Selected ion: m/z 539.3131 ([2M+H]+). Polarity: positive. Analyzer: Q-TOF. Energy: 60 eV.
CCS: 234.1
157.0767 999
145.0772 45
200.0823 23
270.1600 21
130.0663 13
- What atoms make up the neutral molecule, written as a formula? C16H19N3O
- Annotated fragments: 157.0767 C10H9N2+, 145.0772 C9H9N2+
- Top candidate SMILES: CC1(CC(=O)NCc2ccc(-c3c[nH]cn3)cc2)CC1
- Name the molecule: N-{[4-(1H-imidazol-4-yl)phenyl]methyl}-2-(1-methylcyclopropyl)acetamide
